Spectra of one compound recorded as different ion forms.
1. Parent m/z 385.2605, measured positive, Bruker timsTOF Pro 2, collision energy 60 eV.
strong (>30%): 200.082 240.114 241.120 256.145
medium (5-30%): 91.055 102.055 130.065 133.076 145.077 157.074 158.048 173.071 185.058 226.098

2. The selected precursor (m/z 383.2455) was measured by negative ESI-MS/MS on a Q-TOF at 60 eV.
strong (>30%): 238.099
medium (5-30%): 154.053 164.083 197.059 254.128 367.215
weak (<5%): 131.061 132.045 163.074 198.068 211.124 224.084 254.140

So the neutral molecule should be 384.2532 from 385.2605 as [M+H]+; 384.2528 from 383.2455 as [M-H]-.
FORMULA	C22H32N4O2
FRAGMENTS	from the [M+H]+ precursor, 256.145 C15H18N3O+, 240.114 C14H14N3O+, 226.098 C13H12N3O+, 200.082 C11H10N3O+, 91.055 C7H7+
SMILES	C1(COC)CCCN(C(=O)Nc2cc(C(C)(C)C)nn2-c2ccccc2C)C1
NAME	N-[3-tert-butyl-1-(2-methylphenyl)-1H-pyrazol-5-yl]-3-(methoxymethyl)piperidine-1-carboxamide
